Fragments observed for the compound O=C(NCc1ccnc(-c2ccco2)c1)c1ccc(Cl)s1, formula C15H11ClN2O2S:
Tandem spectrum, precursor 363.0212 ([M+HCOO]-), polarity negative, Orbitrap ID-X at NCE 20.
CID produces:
116.957 (17) [C4H2ClS-] 199.050 (79) 317.015 (100) [C15H10ClN2O2S-]
